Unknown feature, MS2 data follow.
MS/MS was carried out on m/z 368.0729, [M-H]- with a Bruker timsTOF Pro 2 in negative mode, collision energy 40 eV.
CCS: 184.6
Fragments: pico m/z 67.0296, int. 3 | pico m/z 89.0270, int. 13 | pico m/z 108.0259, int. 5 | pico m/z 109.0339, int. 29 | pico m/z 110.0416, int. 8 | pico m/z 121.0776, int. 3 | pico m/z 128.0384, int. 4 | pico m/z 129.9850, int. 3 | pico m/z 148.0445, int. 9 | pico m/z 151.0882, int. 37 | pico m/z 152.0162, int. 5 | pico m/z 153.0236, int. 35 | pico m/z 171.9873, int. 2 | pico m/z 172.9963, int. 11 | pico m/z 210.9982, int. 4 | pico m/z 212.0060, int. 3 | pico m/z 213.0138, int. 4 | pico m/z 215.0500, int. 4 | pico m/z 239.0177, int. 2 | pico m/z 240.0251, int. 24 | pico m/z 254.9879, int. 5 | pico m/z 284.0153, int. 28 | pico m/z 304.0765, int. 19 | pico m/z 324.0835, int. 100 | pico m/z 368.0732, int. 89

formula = C15H16FN3O5S
name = 2-fluoro-4-[1-(oxan-4-yl)-1H-pyrazole-4-sulfonamido]benzoic acid
smiles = O=C(O)c1ccc(NS(=O)(=O)c2cnn(C3CCOCC3)c2)cc1F
